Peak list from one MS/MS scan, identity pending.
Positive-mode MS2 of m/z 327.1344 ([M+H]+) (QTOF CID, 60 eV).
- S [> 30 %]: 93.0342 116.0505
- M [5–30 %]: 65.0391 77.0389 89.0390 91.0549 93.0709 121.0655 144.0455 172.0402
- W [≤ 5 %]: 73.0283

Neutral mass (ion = [M+H]+): 327.1344 - 1.0073 = 326.1271 Da.
There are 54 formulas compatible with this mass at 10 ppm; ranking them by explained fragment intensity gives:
C11H18N8O2S -0.7 ppm, 100%
C18H18N2O4 +1.4 ppm, 100%
C13H19ClN6O2 +4.1 ppm, 100%
Fragment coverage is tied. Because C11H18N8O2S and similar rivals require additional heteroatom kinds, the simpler C18H18N2O4 is chosen (+1.4 ppm; RDBE 11).
Taking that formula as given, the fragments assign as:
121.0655 C8H9O+, loss of C10H10N2O3
116.0505 C8H6N+, loss of C10H13NO4
93.0342 C6H5O+, loss of C12H14N2O3
77.0389 C6H5+, loss of C12H14N2O4; phenyl
65.0391 C5H5+, loss of C13H14N2O4
Fragment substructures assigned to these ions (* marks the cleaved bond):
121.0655 *C(=O)C1C2CCC(C2)C1*
77.0389 *c1ccccc1
65.0391 *C1CCC(*)C1
Taken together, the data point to 3-(2-phenyl-1,3-oxazole-4-amido)bicyclo[2.2.1]heptane-2-carboxylic acid (C18H18N2O4; O=C(NC1C2CCC(C2)C1C(=O)O)c1coc(-c2ccccc2)n1).
